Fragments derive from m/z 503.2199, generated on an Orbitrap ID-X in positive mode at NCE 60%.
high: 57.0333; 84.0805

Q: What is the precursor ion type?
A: [M+H-H2O]+
Q: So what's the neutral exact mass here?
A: 520.2228
Q: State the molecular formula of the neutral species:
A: C28H37ClO7
Q: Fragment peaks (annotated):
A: 57.0333 C3H5O+
Q: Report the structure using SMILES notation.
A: O=C(COC(=O)CC)C1(OC(=O)CC)C(C)CC2C3CCC4=CC(=O)C=CC4(C)C3(Cl)C(O)CC21C
Q: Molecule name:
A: Beclomethasone dipropionate
